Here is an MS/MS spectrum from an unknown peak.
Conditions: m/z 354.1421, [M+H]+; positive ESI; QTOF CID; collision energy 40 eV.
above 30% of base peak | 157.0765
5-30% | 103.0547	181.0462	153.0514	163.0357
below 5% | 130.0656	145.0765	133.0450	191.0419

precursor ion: C20H18F2N3O+
formula: C20H17F2N3O
rdbe: 13
smiles: O=C(NCc1ncc(-c2ccccc2)[nH]1)C1CC1c1ccc(F)c(F)c1
